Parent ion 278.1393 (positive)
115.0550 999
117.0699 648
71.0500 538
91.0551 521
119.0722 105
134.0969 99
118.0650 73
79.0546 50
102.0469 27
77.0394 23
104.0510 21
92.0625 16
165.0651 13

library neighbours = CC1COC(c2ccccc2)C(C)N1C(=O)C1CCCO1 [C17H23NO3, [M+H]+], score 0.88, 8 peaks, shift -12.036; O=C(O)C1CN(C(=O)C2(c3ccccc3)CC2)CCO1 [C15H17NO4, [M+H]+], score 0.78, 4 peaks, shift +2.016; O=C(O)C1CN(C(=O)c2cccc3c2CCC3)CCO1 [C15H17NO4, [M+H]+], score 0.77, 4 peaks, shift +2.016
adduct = [M+H]+
neutral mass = 277.1314
formula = C15H19NO4
precursor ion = C15H20NO4+
fragments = 134.0969 C9H12N+, 117.0699 C9H9+, 115.0550 C9H7+, 91.0551 C7H7+, 71.0500 C4H7O+
groups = carboxylic acid; amide; benzene ring
smiles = CC(CNC(=O)C1CCCO1)(C(=O)O)c1ccccc1
instrument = Bruker timsTOF Pro 2
collision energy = 60 eV
ccs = 159.7
